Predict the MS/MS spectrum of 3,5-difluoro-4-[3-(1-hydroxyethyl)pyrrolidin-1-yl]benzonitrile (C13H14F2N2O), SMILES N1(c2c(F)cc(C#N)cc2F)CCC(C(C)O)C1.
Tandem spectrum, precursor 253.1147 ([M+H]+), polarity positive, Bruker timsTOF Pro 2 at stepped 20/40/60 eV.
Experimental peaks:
235.105	100
167.042	33
165.026	31
253.115	23
205.058	12
145.020	9
100.019	8
173.026	8
193.057	5
120.025	4
125.014	4
69.070	3
148.031	3
179.042	2
88.019	2
